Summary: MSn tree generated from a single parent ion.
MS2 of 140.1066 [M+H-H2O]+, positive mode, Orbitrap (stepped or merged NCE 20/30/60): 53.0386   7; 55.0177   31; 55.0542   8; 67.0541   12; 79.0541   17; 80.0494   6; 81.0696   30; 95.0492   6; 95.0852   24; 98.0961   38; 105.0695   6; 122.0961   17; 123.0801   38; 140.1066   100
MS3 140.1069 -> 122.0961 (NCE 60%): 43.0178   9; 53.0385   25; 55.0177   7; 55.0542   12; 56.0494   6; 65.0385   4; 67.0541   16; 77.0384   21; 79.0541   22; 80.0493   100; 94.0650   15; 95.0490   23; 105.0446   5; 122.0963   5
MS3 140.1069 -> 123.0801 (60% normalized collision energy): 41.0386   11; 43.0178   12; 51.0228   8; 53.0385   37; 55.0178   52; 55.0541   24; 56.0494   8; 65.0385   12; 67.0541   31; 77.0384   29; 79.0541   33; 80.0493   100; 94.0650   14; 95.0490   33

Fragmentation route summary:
C8H14NO+ -(H2O)-> C8H12N+
C8H14NO+ -(H3N)-> C8H11O+
1. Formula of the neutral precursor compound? C8H15NO2
2. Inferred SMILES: NCC1(CC(=O)O)CCCC1
3. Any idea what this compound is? Gababutin
